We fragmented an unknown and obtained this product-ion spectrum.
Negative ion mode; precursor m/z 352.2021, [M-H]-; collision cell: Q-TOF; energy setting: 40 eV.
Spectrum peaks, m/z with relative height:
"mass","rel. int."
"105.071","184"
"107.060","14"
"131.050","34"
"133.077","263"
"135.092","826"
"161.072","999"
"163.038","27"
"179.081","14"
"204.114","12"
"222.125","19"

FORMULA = C21H27N3O2
SMILES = O=C(Cc1n[nH]c2c1CCCC2)N1CCOC(CCc2ccccc2)C1
